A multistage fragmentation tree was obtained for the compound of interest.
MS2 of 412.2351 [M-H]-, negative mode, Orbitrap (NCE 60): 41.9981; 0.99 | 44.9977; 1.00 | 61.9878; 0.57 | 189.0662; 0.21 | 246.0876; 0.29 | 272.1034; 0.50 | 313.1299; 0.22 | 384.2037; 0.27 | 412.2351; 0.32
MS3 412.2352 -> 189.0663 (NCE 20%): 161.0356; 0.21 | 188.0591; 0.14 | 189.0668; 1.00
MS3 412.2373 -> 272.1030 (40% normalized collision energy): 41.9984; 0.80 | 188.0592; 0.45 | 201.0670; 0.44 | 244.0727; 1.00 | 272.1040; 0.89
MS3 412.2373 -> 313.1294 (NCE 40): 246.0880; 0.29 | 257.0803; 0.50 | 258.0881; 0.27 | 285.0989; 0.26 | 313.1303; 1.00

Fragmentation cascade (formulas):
C22H30N5O3- -(C12H21N3O)-> C10H9N2O2-
C22H30N5O3- -(C8H16N2)-> C14H14N3O3-
C22H30N5O3- -(C6H13N)-> C16H17N4O3-
1. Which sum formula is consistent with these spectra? C22H31N5O3
2. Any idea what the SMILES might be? CCn1c(=O)[nH]c2cc(C(=O)N(C)C3CCN(C4CCN(C)CC4)C3)ccc2c1=O
